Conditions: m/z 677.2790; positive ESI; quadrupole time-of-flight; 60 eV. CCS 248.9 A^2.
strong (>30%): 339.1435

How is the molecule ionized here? [2M+H]+. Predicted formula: C16H17F3N4O. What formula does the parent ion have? C32H35F6N8O2+.
